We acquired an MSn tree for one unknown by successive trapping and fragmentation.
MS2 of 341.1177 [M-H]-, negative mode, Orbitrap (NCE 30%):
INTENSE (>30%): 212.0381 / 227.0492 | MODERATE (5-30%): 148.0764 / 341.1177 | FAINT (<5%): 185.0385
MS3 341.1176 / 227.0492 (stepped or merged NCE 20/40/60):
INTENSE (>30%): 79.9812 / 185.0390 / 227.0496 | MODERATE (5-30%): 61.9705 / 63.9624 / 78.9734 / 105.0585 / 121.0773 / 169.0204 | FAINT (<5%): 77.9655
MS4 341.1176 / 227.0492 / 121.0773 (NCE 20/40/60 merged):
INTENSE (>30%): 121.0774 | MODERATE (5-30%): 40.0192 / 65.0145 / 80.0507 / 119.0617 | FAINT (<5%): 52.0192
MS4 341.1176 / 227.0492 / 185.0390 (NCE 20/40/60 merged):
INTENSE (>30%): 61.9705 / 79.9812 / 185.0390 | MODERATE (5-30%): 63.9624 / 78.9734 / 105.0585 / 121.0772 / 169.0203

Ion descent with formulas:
C15H21N2O5S-, minus C6H10O2 gives C9H11N2O3S-, minus C2H2O gives C7H9N2O2S-
Based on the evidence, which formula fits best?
C15H22N2O5S
Best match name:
2-(3-acetamido-4-methylbenzenesulfonamido)-4-methylpentanoic acid
Assigned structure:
CC(=O)Nc1cc(S(=O)(=O)NC(CC(C)C)C(=O)O)ccc1C
